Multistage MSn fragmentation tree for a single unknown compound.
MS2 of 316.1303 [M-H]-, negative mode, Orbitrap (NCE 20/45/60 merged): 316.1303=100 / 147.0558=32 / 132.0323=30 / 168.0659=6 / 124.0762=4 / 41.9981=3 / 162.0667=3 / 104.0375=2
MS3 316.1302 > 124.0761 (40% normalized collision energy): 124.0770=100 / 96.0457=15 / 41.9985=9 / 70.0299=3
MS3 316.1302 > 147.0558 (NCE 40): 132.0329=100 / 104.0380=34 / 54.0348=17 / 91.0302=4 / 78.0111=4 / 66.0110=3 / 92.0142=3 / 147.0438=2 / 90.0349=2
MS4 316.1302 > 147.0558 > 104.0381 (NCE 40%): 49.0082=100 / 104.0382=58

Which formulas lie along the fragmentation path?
C16H18N3O4- -(C9H8N2O3)-> C7H10NO-
C16H18N3O4- -(C8H11NO3)-> C8H7N2O- -(C2H3O)-> C6H4N2-
Formula	C16H19N3O4
Smiles	Cn1cc(C(=O)NC2CCC(C(=O)O)CC2)c(-c2ccco2)n1
